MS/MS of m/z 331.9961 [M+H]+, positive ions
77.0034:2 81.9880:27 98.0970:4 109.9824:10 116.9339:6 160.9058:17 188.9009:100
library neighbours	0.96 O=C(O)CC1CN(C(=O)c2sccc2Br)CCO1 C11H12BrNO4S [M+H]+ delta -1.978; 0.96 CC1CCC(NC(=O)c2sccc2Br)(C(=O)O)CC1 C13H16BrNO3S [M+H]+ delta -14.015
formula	C12H14BrNO3S
precursor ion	C12H15BrNO3S+
fragments	188.9009 C5H2BrOS+; 160.9058 C4H2BrS+; 109.9824 C5H2OS+; 98.0970 C6H12N+; 81.9880 C4H2S+
smiles	CC1CCCN(C(=O)c2sccc2Br)C1C(=O)O
instrument	Bruker timsTOF Pro 2
collision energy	60 eV
ccs	158.9
